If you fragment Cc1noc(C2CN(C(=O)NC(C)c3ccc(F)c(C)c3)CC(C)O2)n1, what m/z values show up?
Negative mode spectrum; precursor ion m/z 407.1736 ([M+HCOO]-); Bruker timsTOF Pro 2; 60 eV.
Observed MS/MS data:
97.0403 25 C4H5N2O-
98.0613 10 C5H8NO-
125.0355 100 C5H5N2O2-
125.0719 12 C6H9N2O-
182.0872 30 C9H11FN2O-
182.0915 22
182.0957 32
CCS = 214.8
